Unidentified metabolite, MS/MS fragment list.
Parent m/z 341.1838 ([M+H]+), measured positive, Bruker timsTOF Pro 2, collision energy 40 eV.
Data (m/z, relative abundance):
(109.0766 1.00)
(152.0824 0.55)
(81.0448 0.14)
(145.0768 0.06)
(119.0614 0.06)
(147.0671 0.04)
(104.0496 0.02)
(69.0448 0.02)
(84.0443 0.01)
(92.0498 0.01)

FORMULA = C16H20N8O
SMILES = CC(NC(=O)NCCCn1cccn1)c1nnnn1-c1ccccc1
